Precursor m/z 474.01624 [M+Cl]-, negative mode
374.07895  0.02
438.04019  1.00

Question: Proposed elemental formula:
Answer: C18H15F2N3O4S2
Question: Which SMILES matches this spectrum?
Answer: c1(-c2ccc(C(=O)NC3CC(C)S(=O)(=O)c4sccc43)cc2)noc(C(F)F)n1
Question: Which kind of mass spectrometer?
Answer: Orbitrap ID-X
Question: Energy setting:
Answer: NCE 20%
